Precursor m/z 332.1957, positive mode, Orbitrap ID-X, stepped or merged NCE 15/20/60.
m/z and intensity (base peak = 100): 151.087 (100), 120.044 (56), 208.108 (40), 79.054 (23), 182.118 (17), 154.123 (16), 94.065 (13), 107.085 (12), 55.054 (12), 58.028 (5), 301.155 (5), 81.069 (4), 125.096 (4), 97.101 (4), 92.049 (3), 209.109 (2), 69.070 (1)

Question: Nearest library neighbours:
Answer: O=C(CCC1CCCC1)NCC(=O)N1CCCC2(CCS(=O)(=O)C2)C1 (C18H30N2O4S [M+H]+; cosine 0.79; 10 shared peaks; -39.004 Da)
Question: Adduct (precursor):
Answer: [M+H]+
Question: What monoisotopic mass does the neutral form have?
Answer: 331.1896
Question: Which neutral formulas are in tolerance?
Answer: C13H26ClN7O (-0.9 ppm), C14H29F3NO2P (-1.1 ppm), C18H25N3O3 (-3.5 ppm), C9H27FN7O3P (-3.9 ppm); 13 CHNOPSFCl formulas within 5 ppm
Question: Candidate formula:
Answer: C18H25N3O3
Question: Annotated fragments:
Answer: 208.108 C10H14N3O2+; 182.118 C10H16NO2+; 154.123 C9H16NO+; 151.087 C8H11N2O+; 120.044 C7H6NO+; 107.085 C8H11+; 94.065 C6H8N+; 79.054 C6H7+
Question: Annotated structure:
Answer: CNC(=O)c1ccc(NC(=O)CNC(=O)CCC2CCCC2)cc1
